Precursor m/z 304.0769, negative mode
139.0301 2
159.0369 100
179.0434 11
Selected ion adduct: [M-H]-. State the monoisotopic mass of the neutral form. 305.0837. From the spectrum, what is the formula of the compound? C12H9F2N7O. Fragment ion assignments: 179.0434 C9H5F2N2-; 159.0369 C9H4FN2-. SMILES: c1(F)cccc(F)c1-n1ccc(C(=O)NCc2nnn[nH]2)n1. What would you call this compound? 1-(2,6-difluorophenyl)-N-[(1H-1,2,3,4-tetrazol-5-yl)methyl]-1H-pyrazole-3-carboxamide. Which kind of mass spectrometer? Bruker timsTOF Pro 2. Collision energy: 40 eV. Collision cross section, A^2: 178.3.
